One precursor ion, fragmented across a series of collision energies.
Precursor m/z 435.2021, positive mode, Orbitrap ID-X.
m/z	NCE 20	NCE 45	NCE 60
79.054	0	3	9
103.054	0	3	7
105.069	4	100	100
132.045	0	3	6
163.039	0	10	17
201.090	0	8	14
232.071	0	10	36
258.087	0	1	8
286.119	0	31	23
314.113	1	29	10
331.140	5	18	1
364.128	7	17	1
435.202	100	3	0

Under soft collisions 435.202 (C24H27N4O4+) leads; under hard collisions 105.069 (C8H9+) leads.
{"adduct": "[M+H]+", "fragments": "331.140 C16H19N4O4+; 314.113 C16H16N3O4+; 286.119 C15H16N3O3+; 232.071 C11H10N3O3+; 105.069 C8H9+", "formula": "C24H26N4O4", "name": "METHYL 2-(4-CARBAMOYLPIPERIDIN-1-YL)-4-OXO-3-(2-PHENYLETHYL)-3,4-DIHYDROQUINAZOLINE-7-CARBOXYLATE", "smiles": "COC(=O)c1ccc2c(=O)n(CCc3ccccc3)c(N3CCC(C(N)=O)CC3)nc2c1"}
